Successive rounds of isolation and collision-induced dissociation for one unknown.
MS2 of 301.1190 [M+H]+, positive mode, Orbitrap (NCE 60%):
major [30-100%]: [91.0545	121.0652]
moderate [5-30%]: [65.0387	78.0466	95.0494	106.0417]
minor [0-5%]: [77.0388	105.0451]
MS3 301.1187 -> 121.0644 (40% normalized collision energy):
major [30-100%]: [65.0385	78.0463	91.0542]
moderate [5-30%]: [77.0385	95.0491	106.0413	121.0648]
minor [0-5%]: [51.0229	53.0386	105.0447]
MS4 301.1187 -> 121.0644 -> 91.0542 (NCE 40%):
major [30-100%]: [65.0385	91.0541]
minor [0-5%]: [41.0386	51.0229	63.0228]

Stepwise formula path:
C16H17N2O4+ -(C8H8N2O3)-> C8H9O+ -(CH2O)-> C7H7+
{"formula": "C16H16N2O4", "smiles": "COc1cccc(CN(C)C(=O)c2ccc(C(=O)O)cn2)c1"}
